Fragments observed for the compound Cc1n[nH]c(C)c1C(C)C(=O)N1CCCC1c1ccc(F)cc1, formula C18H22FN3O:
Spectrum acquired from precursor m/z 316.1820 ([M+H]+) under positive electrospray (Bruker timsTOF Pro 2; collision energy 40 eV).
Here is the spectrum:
82.0655	3	C5H8N+
83.0731	5	C5H9N+
109.0459	7	C7H6F+
123.0926	100
149.0769	10	C10H10F+
151.0868	3	C8H11N2O+
316.1813	4	C18H23FN3O+
